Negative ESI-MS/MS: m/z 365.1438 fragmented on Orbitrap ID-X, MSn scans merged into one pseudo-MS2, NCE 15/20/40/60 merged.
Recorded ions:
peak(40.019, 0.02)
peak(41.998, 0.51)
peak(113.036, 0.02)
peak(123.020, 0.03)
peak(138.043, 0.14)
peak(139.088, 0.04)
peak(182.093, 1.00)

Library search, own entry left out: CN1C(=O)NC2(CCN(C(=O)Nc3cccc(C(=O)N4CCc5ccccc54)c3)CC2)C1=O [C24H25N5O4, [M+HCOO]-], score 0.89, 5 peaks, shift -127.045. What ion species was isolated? [M-H]-. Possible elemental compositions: C10H20F2N10OS (+0.1 ppm), C17H20F2N4O3 (+2.0 ppm), C14H24ClF5N2O (+3.7 ppm); 42 CHNOPSFCl formulas within 5 ppm. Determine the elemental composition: C17H20F2N4O3. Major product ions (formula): 182.093 C8H12N3O2-, 139.088 C7H11N2O-, 138.043 C6H6N2O2-, 41.998 CNO-. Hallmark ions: 41.998 = cyanate. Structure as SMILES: CC(NC(=O)N1CCC2(CC1)NC(=O)N(C)C2=O)c1cccc(F)c1F.
